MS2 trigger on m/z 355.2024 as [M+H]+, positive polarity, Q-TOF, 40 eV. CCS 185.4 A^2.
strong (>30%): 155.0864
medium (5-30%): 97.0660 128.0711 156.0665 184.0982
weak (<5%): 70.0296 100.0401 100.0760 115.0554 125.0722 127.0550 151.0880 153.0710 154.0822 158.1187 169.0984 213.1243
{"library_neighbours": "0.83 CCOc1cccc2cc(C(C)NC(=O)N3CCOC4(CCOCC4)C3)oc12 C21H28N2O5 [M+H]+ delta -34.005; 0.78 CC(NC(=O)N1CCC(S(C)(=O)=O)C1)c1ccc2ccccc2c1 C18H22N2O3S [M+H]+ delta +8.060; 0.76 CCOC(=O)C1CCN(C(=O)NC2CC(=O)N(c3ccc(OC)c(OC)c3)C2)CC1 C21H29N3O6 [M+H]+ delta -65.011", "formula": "C21H26N2O3", "fragments": "184.0982 C9H14NO3+; 156.0665 C7H10NO3+; 155.0864 C12H11+", "smiles": "Cc1ccc(CNC(=O)N2CCOC3(CCOCC3)C2)c2ccccc12"}
